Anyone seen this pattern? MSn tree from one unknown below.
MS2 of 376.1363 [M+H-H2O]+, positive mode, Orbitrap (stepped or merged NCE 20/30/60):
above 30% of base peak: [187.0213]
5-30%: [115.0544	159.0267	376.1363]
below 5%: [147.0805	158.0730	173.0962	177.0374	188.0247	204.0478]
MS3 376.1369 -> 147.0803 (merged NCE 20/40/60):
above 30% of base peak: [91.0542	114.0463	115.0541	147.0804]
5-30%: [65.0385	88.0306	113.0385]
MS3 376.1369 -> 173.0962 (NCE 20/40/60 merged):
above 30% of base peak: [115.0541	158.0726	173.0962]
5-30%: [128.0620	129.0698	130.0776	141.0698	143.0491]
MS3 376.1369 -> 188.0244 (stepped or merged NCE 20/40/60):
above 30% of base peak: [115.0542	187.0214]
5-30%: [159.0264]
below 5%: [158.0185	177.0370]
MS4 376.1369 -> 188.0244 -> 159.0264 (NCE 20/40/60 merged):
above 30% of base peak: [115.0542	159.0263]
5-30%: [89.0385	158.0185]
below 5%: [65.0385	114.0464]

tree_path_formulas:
C23H22NO2S+ -(C13H11NOS)-> C10H11O+
C23H22NO2S+ -(C11H9NOS)-> C12H13O+
Anyone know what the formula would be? C23H23NO3S. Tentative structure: c12ccc(OC)cc1CCCC2(O)CNC(=O)c1ccc(-c2ccsc2)cc1.
